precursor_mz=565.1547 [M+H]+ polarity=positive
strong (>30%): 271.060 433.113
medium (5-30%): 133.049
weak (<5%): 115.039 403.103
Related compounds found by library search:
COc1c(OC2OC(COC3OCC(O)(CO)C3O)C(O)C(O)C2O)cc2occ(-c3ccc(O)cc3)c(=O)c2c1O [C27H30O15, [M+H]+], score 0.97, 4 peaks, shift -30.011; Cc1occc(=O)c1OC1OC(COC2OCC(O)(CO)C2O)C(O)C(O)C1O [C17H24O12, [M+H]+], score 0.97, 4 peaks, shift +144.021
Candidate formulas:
C26H28O14 (-0.9 ppm), C19H28N6O12S (-2.1 ppm), C20H24ClF3N8O6 (+2.6 ppm), C37H25O4P (-2.9 ppm), C29H21FN8O2S (-3.2 ppm); 389 CHNOPSFCl formulas within 5 ppm
Formula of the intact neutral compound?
C26H28O14
Into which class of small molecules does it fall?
Isoflavonoid O-glycosides
Substructures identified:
phenol; alcohol; glycoside; benzene ring
2D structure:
O=c1c(-c2ccc(O)cc2)coc2cc(OC3OC(COC4OCC(O)(CO)C4O)C(O)C(O)C3O)cc(O)c12
Proper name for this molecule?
Ambocin
MS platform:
Orbitrap ID-X
CE:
15% (normalized)
